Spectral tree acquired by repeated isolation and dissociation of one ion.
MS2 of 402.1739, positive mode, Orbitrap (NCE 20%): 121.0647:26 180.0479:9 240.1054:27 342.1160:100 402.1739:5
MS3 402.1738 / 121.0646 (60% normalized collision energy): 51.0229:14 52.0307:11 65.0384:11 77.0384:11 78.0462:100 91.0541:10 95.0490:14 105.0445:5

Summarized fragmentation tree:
C22H28NO4S+, minus C14H19NO3S gives C8H9O+
What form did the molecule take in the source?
[M+H]+
Neutral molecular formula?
C22H27NO4S
Inferred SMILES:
CCCOC(=O)c1c(NC(=O)CCc2ccc(OC)cc2)sc2c1CCCC2
